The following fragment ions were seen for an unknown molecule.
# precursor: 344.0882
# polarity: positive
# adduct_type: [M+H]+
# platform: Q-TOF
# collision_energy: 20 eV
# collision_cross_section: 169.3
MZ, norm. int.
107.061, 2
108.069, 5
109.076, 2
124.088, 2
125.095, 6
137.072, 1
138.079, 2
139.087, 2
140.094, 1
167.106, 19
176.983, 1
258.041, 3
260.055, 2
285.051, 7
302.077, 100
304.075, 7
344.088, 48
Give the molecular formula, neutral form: C14H15F2N3O3S. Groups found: sulfonamide; benzene ring; piperidine; aryl fluoride. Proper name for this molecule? 1-(3,4-difluorobenzenesulfonyl)-4-(5-methyl-1,2,4-oxadiazol-3-yl)piperidine. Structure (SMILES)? Cc1nc(C2CCN(S(=O)(=O)c3ccc(F)c(F)c3)CC2)no1.
